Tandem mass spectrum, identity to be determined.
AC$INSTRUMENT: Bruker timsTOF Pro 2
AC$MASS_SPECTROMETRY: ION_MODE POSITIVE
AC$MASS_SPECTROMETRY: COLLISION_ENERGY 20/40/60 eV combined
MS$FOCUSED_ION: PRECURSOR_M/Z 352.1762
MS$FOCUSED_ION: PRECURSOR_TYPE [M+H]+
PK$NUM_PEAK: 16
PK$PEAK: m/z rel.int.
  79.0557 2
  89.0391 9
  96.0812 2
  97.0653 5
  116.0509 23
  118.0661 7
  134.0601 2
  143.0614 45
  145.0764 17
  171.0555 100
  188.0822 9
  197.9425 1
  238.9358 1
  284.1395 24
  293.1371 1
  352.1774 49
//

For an [M+H]+ ion, the uncharged species has mass 352.1762 - 1.0073 = 351.1689 Da.
Mass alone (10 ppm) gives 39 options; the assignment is C19H21N5O2, error -1.7 ppm, RDBE 12.
Major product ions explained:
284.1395 C16H18N3O2+, loss of C3H4N2
188.0822 C10H10N3O+, loss of C9H12N2O
171.0555 C10H7N2O+, loss of C9H15N3O
145.0764 C9H9N2+, loss of C10H13N3O2
143.0614 C9H7N2+, loss of C10H15N3O2
116.0509 C8H6N+, loss of C11H16N4O2
89.0391 C7H5+, loss of C12H17N5O2
Rough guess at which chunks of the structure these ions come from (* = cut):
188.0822 *NC(=O)c1ccc(-c2c[nH]cn2)cc1
171.0555 *C(=O)c1ccc(-c2c[nH]cn2)cc1
145.0764 *c1ccc(-c2c[nH]cn2)cc1
143.0614 *c1ccc(-c2c[nH]cn2)cc1
Formula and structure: C19H21N5O2; O=C(NC1CC(Cn2ccnc2)CC1O)c1ccc(-c2c[nH]cn2)cc1
